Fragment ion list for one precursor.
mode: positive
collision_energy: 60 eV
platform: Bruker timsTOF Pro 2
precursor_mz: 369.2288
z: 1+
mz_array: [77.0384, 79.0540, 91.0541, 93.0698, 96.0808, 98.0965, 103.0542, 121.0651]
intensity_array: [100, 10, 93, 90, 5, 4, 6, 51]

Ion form [M+H]+; neutral M computed as 369.2288 - 1.0073 = 368.2215.
Taking C21H28N4O2 from the 39 candidates at 10 ppm (+0.8 ppm error, RDBE 10).
Main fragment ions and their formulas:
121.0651 C8H9O+, loss of C13H20N4O
93.0698 C7H9+, loss of C14H20N4O2
91.0541 C7H7+, loss of C14H22N4O2; benzyl/tropylium
79.0540 C6H7+, loss of C15H22N4O2
77.0384 C6H5+, loss of C15H24N4O2; phenyl
Observed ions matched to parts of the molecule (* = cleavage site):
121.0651 *Cc1ccc(CO)cc1
79.0540 *c1ccc(*)cc1
77.0384 *c1ccc(*)cc1
Pretty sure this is CC(=O)N(Cc1cncnc1)C1CCCN(Cc2ccc(CO)cc2)CC1 - formula checks out as C21H28N4O2.
